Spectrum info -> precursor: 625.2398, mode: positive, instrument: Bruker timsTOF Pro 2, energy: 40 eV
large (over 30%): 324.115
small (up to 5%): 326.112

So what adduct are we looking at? [2M+Na]+. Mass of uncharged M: 301.1249. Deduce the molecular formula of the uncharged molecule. C16H19N3OS.
